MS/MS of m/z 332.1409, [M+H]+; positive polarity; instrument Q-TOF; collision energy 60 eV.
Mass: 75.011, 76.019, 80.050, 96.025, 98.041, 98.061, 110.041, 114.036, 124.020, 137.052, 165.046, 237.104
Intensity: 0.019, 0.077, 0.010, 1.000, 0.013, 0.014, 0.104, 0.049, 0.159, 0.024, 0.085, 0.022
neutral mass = 331.1332
candidate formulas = C17H18FN3O3 (+1.2 ppm), C12H21F4N3OS (-1.6 ppm), C10H26N3O5PS (+1.6 ppm), C13H17N9S (+2.6 ppm), C9H22FN5O5S (+3.2 ppm); 55 CHNOPSFCl formulas within 10 ppm
formula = C17H18FN3O3
rdbe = 10
groups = amide, methoxy, pyridine, pyrrolidine, aryl fluoride
smiles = COC1CC(COc2cccnc2)N(C(=O)c2ncccc2F)C1
name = 3-fluoro-2-[(2R,4R)-4-methoxy-2-[(pyridin-3-yloxy)methyl]pyrrolidine-1-carbonyl]pyridine
